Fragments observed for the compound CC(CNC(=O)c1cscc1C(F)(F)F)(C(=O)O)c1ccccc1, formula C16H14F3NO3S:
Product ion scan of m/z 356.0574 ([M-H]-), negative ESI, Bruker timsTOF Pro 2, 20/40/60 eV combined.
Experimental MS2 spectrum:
80.980 (8), 110.971 (3), 130.978 (4), 150.984 (17), 193.990 (100), 356.058 (4)
